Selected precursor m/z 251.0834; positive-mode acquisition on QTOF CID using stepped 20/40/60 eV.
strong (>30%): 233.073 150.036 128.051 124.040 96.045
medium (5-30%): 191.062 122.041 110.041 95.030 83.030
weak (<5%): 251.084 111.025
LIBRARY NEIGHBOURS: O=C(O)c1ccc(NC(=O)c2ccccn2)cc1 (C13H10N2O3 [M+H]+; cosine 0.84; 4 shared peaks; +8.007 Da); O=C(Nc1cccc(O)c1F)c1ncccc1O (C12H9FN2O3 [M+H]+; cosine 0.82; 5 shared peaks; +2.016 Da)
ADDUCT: [M+H]+
FORMULA: C12H11FN2O3
FRAGMENTS: 233.073 C12H10FN2O2+; 150.036 C8H5FNO+; 124.040 C6H6NO2+
GROUPS: amide, phenol, benzene ring, aryl fluoride
NAME: N-(5-fluoro-2-hydroxyphenyl)-2-(5-methyl-1,2-oxazol-3-yl)acetamide
SMILES: Cc1cc(CC(=O)Nc2cc(F)ccc2O)no1
